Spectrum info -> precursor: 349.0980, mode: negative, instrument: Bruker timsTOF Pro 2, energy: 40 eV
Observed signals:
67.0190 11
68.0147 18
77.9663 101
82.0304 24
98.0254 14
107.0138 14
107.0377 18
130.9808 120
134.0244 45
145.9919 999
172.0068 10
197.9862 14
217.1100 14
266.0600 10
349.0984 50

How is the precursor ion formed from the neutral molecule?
[M-H]-
Formula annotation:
C15H18N4O4S
Output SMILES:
n1(C)nccc1C1C(NS(=O)(=O)c2ccco2)CC(=O)N1C1CC1
